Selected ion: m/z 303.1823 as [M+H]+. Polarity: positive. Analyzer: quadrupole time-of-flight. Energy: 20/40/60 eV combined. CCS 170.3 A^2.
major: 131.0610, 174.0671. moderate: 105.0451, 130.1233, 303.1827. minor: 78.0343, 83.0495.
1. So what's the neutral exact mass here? 302.1743
2. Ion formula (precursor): C16H23N4O2+
3. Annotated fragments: 174.0671 C9H8N3O+; 131.0610 C8H7N2+; 105.0451 C6H5N2+
4. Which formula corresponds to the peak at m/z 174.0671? C9H8N3O+
5. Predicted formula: C16H22N4O2
6. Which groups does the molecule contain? urea, pyridine, imidazole
7. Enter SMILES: CCN(CC1CCOC1)C(=O)NCc1cn2ccccc2n1
